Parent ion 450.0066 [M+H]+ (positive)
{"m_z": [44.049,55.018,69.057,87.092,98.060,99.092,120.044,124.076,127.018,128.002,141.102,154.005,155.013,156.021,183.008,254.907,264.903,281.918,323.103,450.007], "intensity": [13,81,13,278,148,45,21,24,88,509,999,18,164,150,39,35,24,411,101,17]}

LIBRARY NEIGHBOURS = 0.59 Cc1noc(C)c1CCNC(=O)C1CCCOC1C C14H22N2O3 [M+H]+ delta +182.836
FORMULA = C15H17ClIN3O3
FRAGMENTS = 281.918 C7H6ClINO+, 141.102 C7H13N2O+, 128.002 C6H5ClO+
RDBE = 8
SMILES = C=CC(=O)N1CCN(C(=O)CNc2cc(I)c(Cl)cc2O)CC1
NAME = K-Ras(G12C) inhibitor 12
INSTRUMENT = Orbitrap ID-X
COLLISION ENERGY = stepped or merged NCE 20/30/60
